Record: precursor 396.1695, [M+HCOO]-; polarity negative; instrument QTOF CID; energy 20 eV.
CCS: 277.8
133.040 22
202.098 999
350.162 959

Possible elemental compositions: C11H26ClN9S (-2.1 ppm), C12H26F4N3O2P (+4.0 ppm), C19H21N5O2 (+5.0 ppm), C16H22F5N3 (-6.0 ppm); 40 CHNOPSFCl formulas within 10 ppm
Neutral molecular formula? C19H21N5O2
Major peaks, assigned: 350.162 C19H20N5O2-, 202.098 C11H12N3O-
Which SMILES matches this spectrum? c12ccccc1oc(N1CCN(C(=O)NCc3cncc(C)c3)CC1)n2
